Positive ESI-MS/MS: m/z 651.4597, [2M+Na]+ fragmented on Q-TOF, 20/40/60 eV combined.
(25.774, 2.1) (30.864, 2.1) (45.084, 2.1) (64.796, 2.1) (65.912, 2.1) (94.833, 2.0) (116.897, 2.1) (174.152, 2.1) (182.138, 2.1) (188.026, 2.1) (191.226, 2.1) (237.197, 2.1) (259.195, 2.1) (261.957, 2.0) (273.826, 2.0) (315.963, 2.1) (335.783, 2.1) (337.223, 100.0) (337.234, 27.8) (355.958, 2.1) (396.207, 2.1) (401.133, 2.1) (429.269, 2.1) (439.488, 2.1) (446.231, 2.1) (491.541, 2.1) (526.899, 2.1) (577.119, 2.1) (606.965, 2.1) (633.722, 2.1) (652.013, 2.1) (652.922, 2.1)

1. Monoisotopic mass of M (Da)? 314.2358
2. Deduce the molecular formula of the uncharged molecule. C20H30N2O
3. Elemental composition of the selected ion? C40H60N4NaO2+
4. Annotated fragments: 337.223 C20H30N2NaO+
5. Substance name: 3-amino-1-(3-cyclohexylpiperidin-1-yl)-2-phenylpropan-1-one
6. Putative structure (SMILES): NCC(C(=O)N1CCCC(C2CCCCC2)C1)c1ccccc1
